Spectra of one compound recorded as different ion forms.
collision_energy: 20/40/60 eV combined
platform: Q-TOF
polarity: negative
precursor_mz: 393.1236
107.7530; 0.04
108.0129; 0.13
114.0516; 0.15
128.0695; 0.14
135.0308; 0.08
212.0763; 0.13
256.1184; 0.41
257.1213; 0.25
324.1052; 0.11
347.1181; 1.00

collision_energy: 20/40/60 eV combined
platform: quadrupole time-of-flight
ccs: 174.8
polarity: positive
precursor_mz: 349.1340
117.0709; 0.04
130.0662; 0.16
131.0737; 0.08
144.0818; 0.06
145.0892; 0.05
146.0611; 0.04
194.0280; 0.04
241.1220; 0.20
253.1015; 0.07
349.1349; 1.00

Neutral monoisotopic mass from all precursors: 348.1254 from 393.1236 as [M+HCOO]-, 348.1267 from 349.1340 as [M+H]+.
Chemical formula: C16H20N4O3S. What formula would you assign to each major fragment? from the [M+H]+ precursor, 253.1015 C12H17N2O2S+; 145.0892 C10H11N+; 144.0818 C10H10N+; 131.0737 C9H9N+; 130.0662 C9H8N+. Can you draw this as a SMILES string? CN(C)S(=O)(=O)c1cccc2c1CCN(C(=O)Cn1ccnc1)C2. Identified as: 2-[2-(1H-imidazol-1-yl)acetyl]-N,N-dimethyl-1,2,3,4-tetrahydroisoquinoline-5-sulfonamide.
